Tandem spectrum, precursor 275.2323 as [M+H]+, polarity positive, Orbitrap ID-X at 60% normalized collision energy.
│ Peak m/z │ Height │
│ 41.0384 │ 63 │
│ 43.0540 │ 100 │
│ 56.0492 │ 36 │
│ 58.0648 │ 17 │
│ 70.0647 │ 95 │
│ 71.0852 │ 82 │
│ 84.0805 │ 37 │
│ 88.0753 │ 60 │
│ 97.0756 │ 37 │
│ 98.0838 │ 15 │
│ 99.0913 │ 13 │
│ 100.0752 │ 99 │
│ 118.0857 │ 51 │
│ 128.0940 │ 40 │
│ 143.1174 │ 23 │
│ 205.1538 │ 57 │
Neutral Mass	274.2256
Precursor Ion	C14H31N2O3+
Fragments	205.1538 C9H21N2O3+, 118.0857 C5H12NO2+, 100.0752 C5H10NO+, 88.0753 C4H10NO+, 71.0852 C5H11+, 70.0647 C4H8N+, 43.0540 C3H7+, 41.0384 C3H5+
Formula	C14H30N2O3
Smiles	C(C)(C)(CC)OCC(O)CN1CCN(CCO)CC1
